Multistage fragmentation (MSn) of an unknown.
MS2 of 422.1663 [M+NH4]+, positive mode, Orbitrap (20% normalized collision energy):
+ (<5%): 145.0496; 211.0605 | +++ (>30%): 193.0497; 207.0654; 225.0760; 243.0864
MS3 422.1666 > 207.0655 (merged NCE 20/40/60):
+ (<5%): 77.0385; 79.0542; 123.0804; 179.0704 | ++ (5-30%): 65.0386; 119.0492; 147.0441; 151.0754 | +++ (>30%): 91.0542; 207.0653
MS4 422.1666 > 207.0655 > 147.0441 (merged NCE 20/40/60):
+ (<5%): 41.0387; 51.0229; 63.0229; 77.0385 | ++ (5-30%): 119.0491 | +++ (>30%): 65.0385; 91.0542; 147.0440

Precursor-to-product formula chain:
C17H28NO11+ -(C6H17NO7)-> C11H11O4+ -(C2H4O2)-> C9H7O2+
Chemical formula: C17H24O11
NP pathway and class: Terpenoids > Monoterpenoids > Iridoids monoterpenoids
What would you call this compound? Hastatoside
Which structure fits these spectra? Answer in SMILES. COC(=O)C1=COC(OC2OC(CO)C(O)C(O)C2O)C2C(C)CC(=O)C12O
